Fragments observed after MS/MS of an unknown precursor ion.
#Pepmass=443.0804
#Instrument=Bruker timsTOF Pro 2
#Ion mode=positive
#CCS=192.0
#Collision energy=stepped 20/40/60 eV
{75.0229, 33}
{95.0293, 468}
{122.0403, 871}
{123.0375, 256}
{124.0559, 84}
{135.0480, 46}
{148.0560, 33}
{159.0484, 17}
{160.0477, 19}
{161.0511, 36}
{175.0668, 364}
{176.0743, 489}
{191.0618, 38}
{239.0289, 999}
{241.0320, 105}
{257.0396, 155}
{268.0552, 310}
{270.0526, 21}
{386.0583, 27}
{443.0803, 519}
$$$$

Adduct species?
[M+H]+
Identify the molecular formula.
C18H14F4N4O3S
Compound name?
2-[1-(4-fluorophenyl)-5-methyl-1H-pyrazole-4-sulfonamido]-N-(2,3,4-trifluorophenyl)acetamide
Structure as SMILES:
Cc1c(S(=O)(=O)NCC(=O)Nc2ccc(F)c(F)c2F)cnn1-c1ccc(F)cc1
